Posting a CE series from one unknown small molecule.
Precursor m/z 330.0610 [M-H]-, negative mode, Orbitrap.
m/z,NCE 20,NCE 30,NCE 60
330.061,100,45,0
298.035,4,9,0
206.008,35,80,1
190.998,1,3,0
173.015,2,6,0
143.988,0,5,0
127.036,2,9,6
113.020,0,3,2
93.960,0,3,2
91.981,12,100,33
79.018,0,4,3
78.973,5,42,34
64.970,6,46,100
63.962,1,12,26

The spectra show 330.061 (C14H14F2NO4S-) as the strongest signal at low energy, with 64.970 (HO2S-) taking its place at high energy.
Key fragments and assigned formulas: 91.981 CH2NO2S-, 78.973 HNO2S-, 64.970 HO2S-, 63.962 O2S-. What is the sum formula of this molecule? C14H15F2NO4S. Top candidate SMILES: COC(CNS(=O)(=O)Cc1cc(F)cc(F)c1)c1ccco1.
